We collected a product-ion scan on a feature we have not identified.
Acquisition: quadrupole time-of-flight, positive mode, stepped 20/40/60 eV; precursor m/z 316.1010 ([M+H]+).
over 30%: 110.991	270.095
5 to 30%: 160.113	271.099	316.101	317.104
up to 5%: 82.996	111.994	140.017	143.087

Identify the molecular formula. C17H17NO3S
Notes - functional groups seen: carboxylic acid, amide, benzene ring, piperidine, thiophene
Connectivity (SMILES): C1CC(C(=O)O)(c2ccccc2)CCN1C(=O)c1cccs1
